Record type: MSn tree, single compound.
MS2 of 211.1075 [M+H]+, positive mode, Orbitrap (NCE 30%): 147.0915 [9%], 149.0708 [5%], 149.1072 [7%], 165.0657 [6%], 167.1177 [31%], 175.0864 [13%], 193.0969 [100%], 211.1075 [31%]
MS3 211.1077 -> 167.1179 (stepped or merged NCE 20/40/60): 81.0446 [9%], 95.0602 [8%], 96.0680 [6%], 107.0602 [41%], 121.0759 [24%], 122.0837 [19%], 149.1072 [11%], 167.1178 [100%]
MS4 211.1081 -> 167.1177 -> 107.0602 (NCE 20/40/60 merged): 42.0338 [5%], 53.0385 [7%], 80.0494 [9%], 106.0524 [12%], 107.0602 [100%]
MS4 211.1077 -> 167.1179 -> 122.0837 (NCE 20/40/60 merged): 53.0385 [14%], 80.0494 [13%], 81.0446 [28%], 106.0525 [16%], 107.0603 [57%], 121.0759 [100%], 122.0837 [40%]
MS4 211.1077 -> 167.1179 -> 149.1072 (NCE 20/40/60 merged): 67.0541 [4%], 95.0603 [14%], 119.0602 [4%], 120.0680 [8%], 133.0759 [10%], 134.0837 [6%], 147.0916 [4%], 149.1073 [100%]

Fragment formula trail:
C10H15N2O3+ -(CO2)-> C9H15N2O+ -(C3H8O)-> C6H7N2+
C10H15N2O3+ -(CO2)-> C9H15N2O+ -(C2H5O)-> C7H10N2+
C10H15N2O3+ -(CO2)-> C9H15N2O+ -(H2O)-> C9H13N2+
FORMULA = C10H14N2O3
SMILES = Cn1ccnc1C1OCCCC1C(=O)O
